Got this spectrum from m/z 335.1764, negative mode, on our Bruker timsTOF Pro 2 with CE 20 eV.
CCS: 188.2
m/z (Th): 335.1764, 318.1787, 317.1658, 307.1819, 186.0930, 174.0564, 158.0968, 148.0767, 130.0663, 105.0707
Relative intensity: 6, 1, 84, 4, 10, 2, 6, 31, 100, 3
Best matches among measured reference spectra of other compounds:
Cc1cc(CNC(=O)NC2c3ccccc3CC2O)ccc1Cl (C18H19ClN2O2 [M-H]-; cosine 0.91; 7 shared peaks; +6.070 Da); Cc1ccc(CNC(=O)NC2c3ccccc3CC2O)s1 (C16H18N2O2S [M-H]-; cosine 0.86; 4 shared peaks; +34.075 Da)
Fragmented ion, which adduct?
[M-H]-
Formula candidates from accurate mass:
C21H24N2O2 (-0.3 ppm), C18H28ClF3 (+1.5 ppm), C15H29ClN2O4 (+6.2 ppm); 30 CHNOPSFCl formulas within 10 ppm
Which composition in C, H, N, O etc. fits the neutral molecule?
C21H24N2O2
Which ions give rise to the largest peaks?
317.1658 C21H21N2O-; 307.1819 C20H23N2O-; 186.0930 C12H12NO-; 158.0968 C11H12N-; 148.0767 C9H10NO-; 130.0663 C9H8N-
Functional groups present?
alcohol, urea, benzene ring
Putative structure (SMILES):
C1c2ccccc2C(NC(=O)NC2CCCc3ccc(C)cc32)C1O
